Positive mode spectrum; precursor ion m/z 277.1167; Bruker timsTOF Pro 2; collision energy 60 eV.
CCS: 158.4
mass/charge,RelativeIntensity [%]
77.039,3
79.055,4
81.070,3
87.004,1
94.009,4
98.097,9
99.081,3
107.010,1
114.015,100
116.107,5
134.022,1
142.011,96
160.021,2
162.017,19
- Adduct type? [M+H]+
- Calc. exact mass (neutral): 276.1086
- Formula, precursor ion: C12H16F3N2O2+
- List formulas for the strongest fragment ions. 162.017 C6H3F3NO+, 114.015 C5H2F2N+, 98.097 C6H12N+
- Propose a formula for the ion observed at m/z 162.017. C6H3F3NO+
- Loss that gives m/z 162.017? C6H13NO
- Which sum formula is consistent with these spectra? C12H15F3N2O2
- What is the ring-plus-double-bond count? 5
- Functional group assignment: amide; trifluoromethyl
- Compound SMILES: O=C(NCCC1CCOC1)c1ccc(C(F)(F)F)[nH]1
- State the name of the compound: N-[2-(oxolan-3-yl)ethyl]-5-(trifluoromethyl)-1H-pyrrole-2-carboxamide
